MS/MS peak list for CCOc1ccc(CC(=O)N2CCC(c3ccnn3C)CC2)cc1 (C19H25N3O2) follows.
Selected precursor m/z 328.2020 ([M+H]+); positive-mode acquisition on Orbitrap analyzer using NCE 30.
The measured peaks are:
> m/z=84.081; int=13; ion=C5H10N+
> m/z=107.049; int=7; ion=C7H7O+
> m/z=135.080; int=33; ion=C9H11O+
> m/z=166.134; int=100; ion=C9H16N3+
> m/z=328.202; int=6; ion=C19H26N3O2+
